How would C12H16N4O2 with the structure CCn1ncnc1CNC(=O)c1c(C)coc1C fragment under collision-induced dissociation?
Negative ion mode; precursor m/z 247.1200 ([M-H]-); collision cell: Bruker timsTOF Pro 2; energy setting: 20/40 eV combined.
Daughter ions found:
Major (above 30% of base peak): 219.089 247.120
Moderate (5-30%): 69.047 232.096
Minor (below 5%): 122.023 150.054
